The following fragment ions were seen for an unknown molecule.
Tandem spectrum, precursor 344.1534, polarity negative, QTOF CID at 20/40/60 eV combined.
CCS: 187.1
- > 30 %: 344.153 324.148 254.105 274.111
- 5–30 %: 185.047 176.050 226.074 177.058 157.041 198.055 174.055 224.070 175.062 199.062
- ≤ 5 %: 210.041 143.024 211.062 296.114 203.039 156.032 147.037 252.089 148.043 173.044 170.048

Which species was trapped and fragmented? [M-H]-
Fragment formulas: 324.148 C17H18N5O2-, 274.111 C13H13FN5O-, 254.105 C13H12N5O-, 226.074 C11H8N5O-, 185.047 C9H5N4O-
What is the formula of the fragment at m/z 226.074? C11H8N5O-
Top-ranked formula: C17H20FN5O2
Groups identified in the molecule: amide, benzene ring, pyrrolidine, aryl fluoride
What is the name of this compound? 1-butanoyl-N-[2-fluoro-4-(1H-1,2,4-triazol-3-yl)phenyl]pyrrolidine-2-carboxamide
Report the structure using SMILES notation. CCCC(=O)N1CCCC1C(=O)Nc1ccc(-c2nc[nH]n2)cc1F
